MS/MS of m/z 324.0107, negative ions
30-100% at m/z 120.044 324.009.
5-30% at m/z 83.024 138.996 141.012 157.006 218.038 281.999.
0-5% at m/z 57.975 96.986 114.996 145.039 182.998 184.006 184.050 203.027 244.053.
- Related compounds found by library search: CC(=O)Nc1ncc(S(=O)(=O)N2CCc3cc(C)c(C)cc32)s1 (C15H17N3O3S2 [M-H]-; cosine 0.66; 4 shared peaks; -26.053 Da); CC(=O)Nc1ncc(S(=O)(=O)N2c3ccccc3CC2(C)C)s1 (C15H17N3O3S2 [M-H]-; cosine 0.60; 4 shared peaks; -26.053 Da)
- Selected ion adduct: [M-H]-
- Possible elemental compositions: C18H6F3NS (+2.1 ppm), C12H11N3O4S2 (-3.5 ppm), C14H5FN5O2P (+4.6 ppm); 42 CHNOPSFCl formulas within 5 ppm
- What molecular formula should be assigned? C12H11N3O4S2
- Parent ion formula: C12H10N3O4S2-
- So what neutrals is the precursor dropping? C2H2O (ketene) to 281.999
- Elucidated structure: CC(=O)Nc1ncc(S(=O)(=O)NC(=O)c2ccccc2)s1
- Which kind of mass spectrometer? Orbitrap ID-X
- Which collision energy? NCE 20
